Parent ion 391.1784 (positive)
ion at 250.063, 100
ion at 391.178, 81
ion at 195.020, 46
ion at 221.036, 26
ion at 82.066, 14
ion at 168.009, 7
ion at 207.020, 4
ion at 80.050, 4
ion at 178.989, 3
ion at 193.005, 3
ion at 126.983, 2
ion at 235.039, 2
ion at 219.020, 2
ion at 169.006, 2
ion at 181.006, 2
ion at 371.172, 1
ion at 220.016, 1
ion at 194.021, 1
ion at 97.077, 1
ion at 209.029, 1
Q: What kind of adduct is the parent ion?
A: [M+H]+
Q: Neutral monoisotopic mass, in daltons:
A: 390.1701
Q: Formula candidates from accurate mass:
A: C15H28F2O9 (+2.5 ppm), C17H25F3N4OS (+2.6 ppm), C14H29F3N4OS2 (-6.1 ppm), C17H23ClN8O (+7.1 ppm), C19H28F2O4S (+8.9 ppm); 108 CHNOPSFCl formulas within 10 ppm
Q: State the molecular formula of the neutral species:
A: C17H25F3N4OS
Q: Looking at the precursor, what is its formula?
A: C17H26F3N4OS+
Q: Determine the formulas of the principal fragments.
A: 250.063 C9H11F3N3S+; 221.036 C8H8F3N2S+; 195.020 C6H6F3N2S+
Q: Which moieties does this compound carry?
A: amide, tertiary amine, piperidine, piperazine, thiazole, trifluoromethyl
Q: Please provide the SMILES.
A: CC1CC(C)CN(C(=O)CN2CCN(c3ncc(C(F)(F)F)s3)CC2)C1
Q: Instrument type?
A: Bruker timsTOF Pro 2
Q: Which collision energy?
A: 20/40/60 eV combined
Q: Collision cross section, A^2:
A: 198.1
